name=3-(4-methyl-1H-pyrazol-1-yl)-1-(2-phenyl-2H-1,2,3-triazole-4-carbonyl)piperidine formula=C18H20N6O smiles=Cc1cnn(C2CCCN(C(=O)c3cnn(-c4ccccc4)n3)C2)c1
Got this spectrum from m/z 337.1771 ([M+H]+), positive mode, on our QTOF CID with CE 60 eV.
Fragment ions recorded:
Major [30-100%] | 172.051 [C9H6N3O+]; 117.045 [C7H5N2+]
Moderate [5-30%] | 116.050 [C8H6N+]; 89.039; 90.036 [C6H4N+]
Minor [0-5%] | 77.039 [C6H5+]
